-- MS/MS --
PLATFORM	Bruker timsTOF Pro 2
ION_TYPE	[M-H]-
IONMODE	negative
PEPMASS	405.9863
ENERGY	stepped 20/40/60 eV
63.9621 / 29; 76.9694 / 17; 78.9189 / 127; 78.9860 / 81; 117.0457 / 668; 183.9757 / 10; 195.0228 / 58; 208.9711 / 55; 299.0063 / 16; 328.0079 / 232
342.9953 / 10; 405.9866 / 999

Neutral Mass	406.9939
Precursor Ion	C16H13BrN3O3S-
Fragments	328.0079 C15H11BrN3O-; 195.0228 C8H7N2O2S-; 117.0457 C7H5N2-; 78.9860 CH3O2S-; 78.9189 Br-
Diagnostic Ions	78.9189 = bromide
Formula	C16H14BrN3O3S
Rdbe	11
Groups	amide; benzene ring; pyridine; imidazole; aryl bromide
Smiles	Cc1cc(NC(=O)c2nc(S(C)(=O)=O)n3ccccc23)ccc1Br
Name	N-(4-bromo-3-methylphenyl)-3-methanesulfonylimidazo[1,5-a]pyridine-1-carboxamide
